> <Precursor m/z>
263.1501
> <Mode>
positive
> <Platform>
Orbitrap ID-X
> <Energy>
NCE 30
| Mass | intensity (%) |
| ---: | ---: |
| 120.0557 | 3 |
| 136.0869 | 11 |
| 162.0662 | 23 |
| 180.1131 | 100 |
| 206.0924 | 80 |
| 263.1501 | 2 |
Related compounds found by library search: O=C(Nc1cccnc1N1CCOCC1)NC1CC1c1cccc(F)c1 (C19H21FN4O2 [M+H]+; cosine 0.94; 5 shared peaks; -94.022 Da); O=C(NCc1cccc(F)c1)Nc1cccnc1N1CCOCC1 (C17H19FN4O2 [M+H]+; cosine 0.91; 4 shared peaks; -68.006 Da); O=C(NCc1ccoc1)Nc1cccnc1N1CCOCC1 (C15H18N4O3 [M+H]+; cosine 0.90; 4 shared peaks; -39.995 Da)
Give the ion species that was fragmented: [M+H]+
Monoisotopic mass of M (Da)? 262.1430
Give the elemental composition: C13H18N4O2
Translate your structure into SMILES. O=C(Nc1cccnc1N1CCOCC1)NC1CC1
Which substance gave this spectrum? 3-cyclopropyl-1-[2-(morpholin-4-yl)pyridin-3-yl]urea
